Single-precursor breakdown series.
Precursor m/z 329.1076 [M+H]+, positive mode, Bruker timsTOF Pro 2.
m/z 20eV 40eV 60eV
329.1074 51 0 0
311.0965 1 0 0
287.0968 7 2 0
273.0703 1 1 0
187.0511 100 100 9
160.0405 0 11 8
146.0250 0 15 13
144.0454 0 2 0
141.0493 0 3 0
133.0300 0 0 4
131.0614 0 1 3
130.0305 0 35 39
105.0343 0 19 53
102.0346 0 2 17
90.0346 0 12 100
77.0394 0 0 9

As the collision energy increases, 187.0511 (C10H7N2O2+) gives way to 90.0346 (C6H4N+) as the dominant ion.
Formula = C16H16N4O2S
Smiles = CCc1nc(NC(=O)c2ccccc2-c2nnc(C)o2)sc1C
